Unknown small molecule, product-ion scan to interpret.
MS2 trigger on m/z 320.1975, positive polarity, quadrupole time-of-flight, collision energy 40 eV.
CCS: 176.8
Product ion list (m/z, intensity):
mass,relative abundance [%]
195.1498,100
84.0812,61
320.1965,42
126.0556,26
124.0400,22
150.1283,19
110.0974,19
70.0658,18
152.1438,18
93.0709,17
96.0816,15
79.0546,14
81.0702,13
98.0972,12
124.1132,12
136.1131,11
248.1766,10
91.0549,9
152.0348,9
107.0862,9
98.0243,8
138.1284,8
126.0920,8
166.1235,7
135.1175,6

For [M+H]+ the neutral molecule weighs 320.1975 - 1.0073 = 319.1902.
Mass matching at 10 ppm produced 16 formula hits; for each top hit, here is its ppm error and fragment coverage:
C17H25N3O3 +2.0 ppm, 100%
C11H26N7O2P +5.2 ppm, 100%
C10H22FN9O2 +6.8 ppm, 100%
Tie-break: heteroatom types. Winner C17H25N3O3 (+2.0 ppm, RDBE 7); runner-up C11H26N7O2P needs more element kinds.
Given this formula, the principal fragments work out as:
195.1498 C11H19N2O+, loss of C6H7NO2
150.1283 C10H16N+, loss of C7H10N2O3
126.0556 C6H8NO2+, loss of C11H18N2O
124.0400 C6H6NO2+, loss of C11H20N2O
110.0974 C7H12N+, loss of C10H14N2O3
84.0812 C5H10N+, loss of C12H16N2O3; tetrahydropyridinium (piperidine type)
70.0658 C4H8N+, loss of C13H18N2O3
Output: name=1'-{4H,6H,7H-pyrano[3,4-d][1,2]oxazole-3-carbonyl}-2,3'-bipiperidine; formula=C17H25N3O3; smiles=O=C(c1noc2c1COCC2)N1CCCC(C2CCCCN2)C1
